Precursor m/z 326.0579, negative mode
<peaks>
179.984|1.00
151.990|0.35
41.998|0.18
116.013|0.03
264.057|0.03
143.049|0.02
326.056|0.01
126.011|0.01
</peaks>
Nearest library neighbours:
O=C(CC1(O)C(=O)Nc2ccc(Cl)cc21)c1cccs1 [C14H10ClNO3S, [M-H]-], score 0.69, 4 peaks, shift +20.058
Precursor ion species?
[M-H]-
Candidate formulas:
C12H15ClN5O2P (0.0 ppm), C13H14ClF4NO2 (+0.8 ppm), C11H11ClFN7O2 (+1.5 ppm), C18H14ClNO3 (-3.2 ppm), C9H16ClFN5O3P (-3.5 ppm); 38 CHNOPSFCl formulas within 5 ppm
Based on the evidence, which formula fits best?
C18H14ClNO3
Which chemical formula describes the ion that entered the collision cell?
C18H13ClNO3-
Do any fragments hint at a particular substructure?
41.998 = cyanate
Elucidated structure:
O=C1c2ccccc2CCC1C1(O)C(=O)Nc2ccc(Cl)cc21
Which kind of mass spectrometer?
Orbitrap ID-X
Which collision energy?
NCE 15/20/60 merged
